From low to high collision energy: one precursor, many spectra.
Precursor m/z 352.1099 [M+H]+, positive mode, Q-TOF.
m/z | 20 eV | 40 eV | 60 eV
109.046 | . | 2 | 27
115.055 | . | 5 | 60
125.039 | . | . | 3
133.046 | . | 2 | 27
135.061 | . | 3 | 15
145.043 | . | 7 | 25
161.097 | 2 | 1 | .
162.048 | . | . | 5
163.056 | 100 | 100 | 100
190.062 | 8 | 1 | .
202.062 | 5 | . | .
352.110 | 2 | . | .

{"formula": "C19H14FN3O3", "smiles": "Cc1c(CNC(=O)c2nc3ccccc3c(=O)[nH]2)oc2ccc(F)cc12"}
